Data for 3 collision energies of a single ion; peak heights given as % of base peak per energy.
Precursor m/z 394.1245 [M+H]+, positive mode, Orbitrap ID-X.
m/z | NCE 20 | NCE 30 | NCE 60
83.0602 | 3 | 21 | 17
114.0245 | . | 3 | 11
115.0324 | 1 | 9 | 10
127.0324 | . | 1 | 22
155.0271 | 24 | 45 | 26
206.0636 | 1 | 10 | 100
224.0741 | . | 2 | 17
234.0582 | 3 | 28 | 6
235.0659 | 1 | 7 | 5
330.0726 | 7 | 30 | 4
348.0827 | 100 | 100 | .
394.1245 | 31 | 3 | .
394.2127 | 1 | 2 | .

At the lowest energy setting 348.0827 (C16H18N3O2S2+) is the base peak; at the highest, 206.0636 (C11H12NOS+) is.
formula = C18H23N3O3S2
smiles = CCOC(=O)c1c(NC(=O)CSc2nccn2C)sc2c1CCCCC2
